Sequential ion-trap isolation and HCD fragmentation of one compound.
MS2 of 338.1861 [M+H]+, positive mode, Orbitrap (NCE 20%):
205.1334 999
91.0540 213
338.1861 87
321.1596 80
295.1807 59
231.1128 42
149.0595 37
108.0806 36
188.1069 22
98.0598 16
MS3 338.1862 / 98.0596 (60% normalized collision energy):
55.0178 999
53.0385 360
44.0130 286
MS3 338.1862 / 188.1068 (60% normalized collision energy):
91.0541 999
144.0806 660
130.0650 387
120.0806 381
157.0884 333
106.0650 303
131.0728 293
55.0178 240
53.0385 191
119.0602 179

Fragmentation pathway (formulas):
C20H24N3O2+, minus C15H16N2O gives C5H8NO+
C20H24N3O2+, minus C8H10N2O gives C12H14NO+
{"formula": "C20H23N3O2", "smiles": "Cc1ccc(N2CC(CNC(=O)NCc3ccccc3)CC2=O)cc1"}
